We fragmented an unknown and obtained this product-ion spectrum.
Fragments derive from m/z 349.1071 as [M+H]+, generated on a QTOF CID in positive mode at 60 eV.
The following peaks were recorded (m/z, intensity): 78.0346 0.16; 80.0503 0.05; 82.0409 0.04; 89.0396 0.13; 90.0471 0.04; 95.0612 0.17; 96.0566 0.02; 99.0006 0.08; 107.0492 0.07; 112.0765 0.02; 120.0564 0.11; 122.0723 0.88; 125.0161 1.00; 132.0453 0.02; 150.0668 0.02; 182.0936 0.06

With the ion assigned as [M+H]+, the free molecule has mass 349.1071 - 1.0073 = 348.0998.
For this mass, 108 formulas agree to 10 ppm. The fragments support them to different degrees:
C11H14F2N6O5 +1.3 ppm, 100%
C14H16N6O3S -1.8 ppm, 100%
C13H20N2O7S +2.0 ppm, 100%
C16H17ClN4O3 +2.6 ppm, 100%
Both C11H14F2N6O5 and C16H17ClN4O3 rationalize the MS/MS pattern to the same extent, and the correct formula is C16H17ClN4O3 (+2.6 ppm, RDBE 10).
Product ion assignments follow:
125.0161 C7H6Cl+, loss of C9H12N4O3; chlorobenzyl
120.0564 C6H6N3+, loss of C10H12ClNO3
90.0471 C7H6+, loss of C9H12ClN4O3
89.0396 C7H5+, loss of C9H13ClN4O3
82.0409 C3H4N3+, loss of C13H14ClNO3
Rough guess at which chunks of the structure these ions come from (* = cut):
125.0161 *Cc1ccc(Cl)cc1
120.0564 *c1nnc2n1CCC(*)C2
90.0471 *Cc1ccc(*)cc1
89.0396 *Cc1ccc(*)cc1
It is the C16H17ClN4O3 compound drawn as O=C(NCc1ccc(Cl)cc1)c1nnc2n1CCC(C(=O)OC)C2.
